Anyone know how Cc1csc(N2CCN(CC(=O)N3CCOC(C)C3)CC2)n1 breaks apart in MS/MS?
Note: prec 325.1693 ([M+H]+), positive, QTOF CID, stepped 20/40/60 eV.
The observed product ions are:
73.0108 4
80.0496 9
82.0653 26
100.0216 2
114.0374 6
114.0913 3
115.0328 24
127.0328 4
139.0328 4
141.0485 58
153.0481 5
167.0641 11
196.0910 58
198.0871 4
325.1701 100
Collision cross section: 180.8
